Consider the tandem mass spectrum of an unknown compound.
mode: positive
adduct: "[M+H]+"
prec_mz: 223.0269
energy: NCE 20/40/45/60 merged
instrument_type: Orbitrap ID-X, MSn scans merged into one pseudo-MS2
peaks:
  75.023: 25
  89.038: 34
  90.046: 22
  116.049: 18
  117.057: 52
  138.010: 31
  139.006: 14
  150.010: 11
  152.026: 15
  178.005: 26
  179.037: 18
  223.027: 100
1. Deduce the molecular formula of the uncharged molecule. C10H7ClN2O2
2. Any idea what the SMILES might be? O=C(O)c1cnn(-c2ccccc2Cl)c1
